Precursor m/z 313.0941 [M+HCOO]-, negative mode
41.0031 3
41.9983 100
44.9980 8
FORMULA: C14H12N4O2
GROUPS: amide; benzene ring; imidazole
SMILES: O=C(NCc1cnc[nH]1)c1cc(-c2ccccc2)no1
INSTRUMENT: Orbitrap ID-X
COLLISION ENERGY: NCE 60
